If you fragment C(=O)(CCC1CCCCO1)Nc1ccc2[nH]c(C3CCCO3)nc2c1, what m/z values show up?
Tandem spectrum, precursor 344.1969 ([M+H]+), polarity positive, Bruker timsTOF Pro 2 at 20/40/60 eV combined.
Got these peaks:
m/z | RA
81.0705 | 7
95.0860 | 7
123.0809 | 7
141.0914 | 9
147.0794 | 7
186.1028 | 15
204.1135 | 42
344.1979 | 100
CCS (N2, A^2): 193.8
